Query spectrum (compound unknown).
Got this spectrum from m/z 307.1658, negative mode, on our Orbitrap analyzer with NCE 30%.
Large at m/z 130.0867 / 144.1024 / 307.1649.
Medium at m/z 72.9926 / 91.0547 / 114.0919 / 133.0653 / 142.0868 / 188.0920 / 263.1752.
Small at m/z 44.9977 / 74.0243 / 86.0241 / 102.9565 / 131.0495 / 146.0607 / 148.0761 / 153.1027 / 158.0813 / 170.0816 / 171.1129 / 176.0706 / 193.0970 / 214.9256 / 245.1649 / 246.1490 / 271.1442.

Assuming [M-H]-, what neutral mass results? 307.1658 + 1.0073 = 308.1731 Da.
10 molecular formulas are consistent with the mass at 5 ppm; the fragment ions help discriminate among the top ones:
C11H25ClN6O2 +1.1 ppm, 68%
C10H25N6O3P +1.6 ppm, 76%
C16H24N2O4 -1.7 ppm, 99%
C9H21FN8O3 +3.3 ppm, 77%
C9H24N8O2S -3.9 ppm, 73%
In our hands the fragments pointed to C16H24N2O4: -1.7 ppm, RDBE 6.
MS2 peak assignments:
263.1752 C15H23N2O2-, loss of carbon dioxide (CO2)
246.1490 C15H20NO2-, loss of CH3NO2
188.0920 C8H14NO4-, loss of C8H9N
144.1024 C7H14NO2-, loss of C9H9NO2
142.0868 C7H12NO2-, loss of C9H11NO2
133.0653 C9H9O-, loss of C7H14N2O3
130.0867 C6H12NO2-, loss of C10H11NO2
114.0919 C6H12NO-, loss of C10H11NO3
91.0547 C7H7-, loss of C9H16N2O4
The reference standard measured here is Bestatin, C16H24N2O4, CC(C)CC(NC(=O)C(O)C(N)Cc1ccccc1)C(=O)O.
